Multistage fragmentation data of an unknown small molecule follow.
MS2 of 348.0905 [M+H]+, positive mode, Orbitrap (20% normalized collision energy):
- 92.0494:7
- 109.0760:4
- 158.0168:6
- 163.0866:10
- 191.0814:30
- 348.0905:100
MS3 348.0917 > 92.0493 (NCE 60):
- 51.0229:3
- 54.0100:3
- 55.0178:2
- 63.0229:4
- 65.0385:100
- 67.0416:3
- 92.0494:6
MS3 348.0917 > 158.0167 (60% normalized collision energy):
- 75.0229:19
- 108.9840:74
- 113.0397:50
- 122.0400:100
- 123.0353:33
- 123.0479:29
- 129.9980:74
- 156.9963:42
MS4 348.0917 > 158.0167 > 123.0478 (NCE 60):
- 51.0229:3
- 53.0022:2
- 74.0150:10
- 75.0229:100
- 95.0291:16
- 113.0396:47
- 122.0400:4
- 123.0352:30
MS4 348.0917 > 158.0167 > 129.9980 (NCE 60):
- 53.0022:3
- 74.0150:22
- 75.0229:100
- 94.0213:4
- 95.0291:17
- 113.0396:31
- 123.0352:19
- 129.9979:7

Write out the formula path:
C17H16ClFN3O2+ -(C11H10ClFN2O2)-> C6H6N+
C17H16ClFN3O2+ -(C10H10N2O2)-> C7H6ClFN+ -(Cl)-> C7H6FN+
C17H16ClFN3O2+ -(C10H10N2O2)-> C7H6ClFN+ -(CH2N)-> C6H4ClF+
Formula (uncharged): C17H15ClFN3O2. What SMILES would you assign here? O=C(NCc1cccnc1)C1CC(=O)N(c2ccc(Cl)c(F)c2)C1. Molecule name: EiM08-09420.
